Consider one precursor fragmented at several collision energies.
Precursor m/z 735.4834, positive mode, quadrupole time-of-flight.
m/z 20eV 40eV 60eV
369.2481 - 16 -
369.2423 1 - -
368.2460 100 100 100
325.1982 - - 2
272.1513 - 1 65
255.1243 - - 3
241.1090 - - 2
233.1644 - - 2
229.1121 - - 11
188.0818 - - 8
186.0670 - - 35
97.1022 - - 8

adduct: [2M+H]+
fragments: 368.2460 C21H30N5O+, 272.1513 C14H18N5O+, 186.0670 C10H8N3O+
formula: C21H29N5O
smiles: c1c(-c2cncc(C(=O)N3CCN(C4CCC(C)CC4)CC3)c2)cnn1C
